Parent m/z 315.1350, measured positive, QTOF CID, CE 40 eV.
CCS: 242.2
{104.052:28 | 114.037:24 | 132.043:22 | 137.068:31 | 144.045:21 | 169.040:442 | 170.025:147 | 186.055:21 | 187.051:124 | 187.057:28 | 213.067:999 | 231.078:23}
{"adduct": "[M+H]+", "neutral_mass": "314.1267", "candidate_formulas": "C15H23O5P (-1.9 ppm), C17H18N2O4 (+3.4 ppm), C15H20F2N2OS (+4.1 ppm), C9H23ClN6O2S (-4.6 ppm), C7H17ClF2N10 (-5.4 ppm); 49 CHNOPSFCl formulas within 10 ppm", "formula": "C17H18N2O4", "fragments": "170.025 C10H4NO2+", "smiles": "O=c1c2oc3ccccc3c2ncn1CCOCC1CCCO1", "name": "5-{2-[(oxolan-2-yl)methoxy]ethyl}-8-oxa-3,5-diazatricyclo[7.4.0.0,2,7]trideca-1(9),2(7),3,10,12-pentaen-6-one"}
